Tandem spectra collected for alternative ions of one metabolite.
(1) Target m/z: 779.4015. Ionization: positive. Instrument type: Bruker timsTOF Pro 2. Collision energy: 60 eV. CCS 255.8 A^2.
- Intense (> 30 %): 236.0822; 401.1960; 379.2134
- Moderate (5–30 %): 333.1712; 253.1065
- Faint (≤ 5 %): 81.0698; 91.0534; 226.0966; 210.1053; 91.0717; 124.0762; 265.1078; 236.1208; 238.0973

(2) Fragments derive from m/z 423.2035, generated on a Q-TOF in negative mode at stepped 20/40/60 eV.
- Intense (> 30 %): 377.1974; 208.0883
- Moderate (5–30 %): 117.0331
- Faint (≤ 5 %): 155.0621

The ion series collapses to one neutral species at 378.2061 from 779.4015 as [2M+Na]+; 378.2053 from 423.2035 as [M+HCOO]-.
1. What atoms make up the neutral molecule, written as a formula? C22H26N4O2
2. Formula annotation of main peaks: from the [M+HCOO]- precursor, 377.1974 C22H25N4O2-; 208.0883 C13H10N3-
3. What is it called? 1-benzyl-N-[2-(3-ethoxycyclobutyl)ethyl]-1H-pyrazolo[3,4-b]pyridine-5-carboxamide
4. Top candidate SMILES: CCOC1CC(CCNC(=O)c2cnc3c(cnn3Cc3ccccc3)c2)C1
